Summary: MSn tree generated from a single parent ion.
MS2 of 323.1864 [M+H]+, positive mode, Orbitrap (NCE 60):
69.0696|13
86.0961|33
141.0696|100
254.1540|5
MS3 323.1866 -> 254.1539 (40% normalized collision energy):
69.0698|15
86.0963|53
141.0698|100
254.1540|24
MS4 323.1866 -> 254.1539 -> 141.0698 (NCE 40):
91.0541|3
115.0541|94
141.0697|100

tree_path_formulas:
C19H23N4O+ -(C2H3N3)-> C17H20NO+ -(C6H11NO)-> C11H9+
Predicted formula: C19H22N4O. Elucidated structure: n1ccn(CC(NC(=O)Cc2cccc3ccccc23)C(C)C)n1.
